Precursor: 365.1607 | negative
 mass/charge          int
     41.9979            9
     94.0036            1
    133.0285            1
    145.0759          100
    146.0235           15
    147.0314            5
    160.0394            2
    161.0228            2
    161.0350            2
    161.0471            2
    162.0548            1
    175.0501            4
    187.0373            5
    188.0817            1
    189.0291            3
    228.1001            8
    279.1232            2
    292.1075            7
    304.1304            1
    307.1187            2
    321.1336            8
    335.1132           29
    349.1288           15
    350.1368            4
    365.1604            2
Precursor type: [M-H]-
What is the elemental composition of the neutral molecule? C20H22N4O3
Fragment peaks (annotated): 349.1288 C19H17N4O3-; 335.1132 C18H15N4O3-; 41.9979 CNO-
Peaks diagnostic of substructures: 41.9979 = cyanate
Predicted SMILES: COc1ccc(Cc2n[nH]c(Nc3cc(C)cc(C)c3)nc2=O)cc1OC
Which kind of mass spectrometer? Orbitrap ID-X
Energy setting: NCE 45
